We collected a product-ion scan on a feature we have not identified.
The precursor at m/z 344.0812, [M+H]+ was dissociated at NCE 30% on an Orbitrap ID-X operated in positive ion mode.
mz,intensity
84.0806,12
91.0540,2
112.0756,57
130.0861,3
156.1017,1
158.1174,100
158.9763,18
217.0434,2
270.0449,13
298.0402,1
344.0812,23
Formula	C16H19Cl2NO3
Smiles	CCOC(=O)C1CCN(C(=O)Cc2ccc(Cl)c(Cl)c2)CC1
